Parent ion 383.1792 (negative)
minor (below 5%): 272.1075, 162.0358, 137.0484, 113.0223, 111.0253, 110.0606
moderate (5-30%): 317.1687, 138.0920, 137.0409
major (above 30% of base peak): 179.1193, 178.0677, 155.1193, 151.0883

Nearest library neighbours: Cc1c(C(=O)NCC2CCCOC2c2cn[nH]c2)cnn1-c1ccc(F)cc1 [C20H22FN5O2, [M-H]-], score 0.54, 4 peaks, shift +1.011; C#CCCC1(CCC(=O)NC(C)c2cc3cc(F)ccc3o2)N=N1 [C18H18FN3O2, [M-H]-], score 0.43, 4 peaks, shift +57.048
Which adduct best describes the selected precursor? [M+HCOO]-
Monoisotopic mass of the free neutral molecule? 338.1806
Possible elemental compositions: C18H24F2N2O2 (+1.2 ppm), C8H22F4N8O2 (+2.4 ppm), C14H31N2O3PS (+5.0 ppm), C20H31ClS (-7.4 ppm); 35 CHNOPSFCl formulas within 10 ppm
Which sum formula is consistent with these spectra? C18H24F2N2O2
Deduced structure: CCNC(=O)C1(NC(=O)CC(C)c2ccc(F)cc2F)CCCC1
Any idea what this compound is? 1-[3-(2,4-difluorophenyl)butanamido]-N-ethylcyclopentane-1-carboxamide
Instrument: Bruker timsTOF Pro 2
Which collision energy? 40 eV
CCS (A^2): 186.7
